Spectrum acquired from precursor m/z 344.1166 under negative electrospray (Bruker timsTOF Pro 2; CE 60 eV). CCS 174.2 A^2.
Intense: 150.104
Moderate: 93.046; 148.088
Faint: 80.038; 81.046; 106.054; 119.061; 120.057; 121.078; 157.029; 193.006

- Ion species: [M-H]-
- Candidate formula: C18H20ClN3O2
- Main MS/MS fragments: 150.104 C8H12N3-; 148.088 C8H10N3-; 93.046 C5H5N2-; 81.046 C4H5N2-; 80.038 C4H4N2-
- SMILES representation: O=C(Cc1cc(Cl)cc2c1OCC2)N1CCCC(c2ncc[nH]2)C1
